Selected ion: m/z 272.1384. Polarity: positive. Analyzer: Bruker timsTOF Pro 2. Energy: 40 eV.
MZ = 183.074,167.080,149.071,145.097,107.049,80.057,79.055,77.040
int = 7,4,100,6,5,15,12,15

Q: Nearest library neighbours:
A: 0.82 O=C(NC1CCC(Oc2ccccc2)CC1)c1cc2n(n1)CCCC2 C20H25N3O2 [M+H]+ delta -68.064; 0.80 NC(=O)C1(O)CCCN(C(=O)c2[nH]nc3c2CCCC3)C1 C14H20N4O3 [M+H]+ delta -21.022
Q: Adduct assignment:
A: [M+H-H2O]+
Q: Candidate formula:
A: C15H19N3O3
Q: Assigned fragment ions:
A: 149.071 C8H9N2O+; 107.049 C7H7O+; 79.055 C6H7+; 77.040 C6H5+
Q: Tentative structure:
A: O=C(NC1CC(C(=O)O)C2CC12)c1cc2n(n1)CCCC2
